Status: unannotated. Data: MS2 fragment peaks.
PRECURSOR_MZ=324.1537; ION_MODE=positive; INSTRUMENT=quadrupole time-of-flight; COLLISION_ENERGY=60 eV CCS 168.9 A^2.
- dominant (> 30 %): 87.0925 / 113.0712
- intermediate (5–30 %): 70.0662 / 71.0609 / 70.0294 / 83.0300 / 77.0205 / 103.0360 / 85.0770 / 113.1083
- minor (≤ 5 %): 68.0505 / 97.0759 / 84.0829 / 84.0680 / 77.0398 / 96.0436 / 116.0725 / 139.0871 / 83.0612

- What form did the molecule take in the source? [M+H]+
- What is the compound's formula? C13H20F3N3O3
- Which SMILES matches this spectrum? CC(O)C(=O)N1CCN(C(=O)NC(C2CC2)C(F)(F)F)CC1
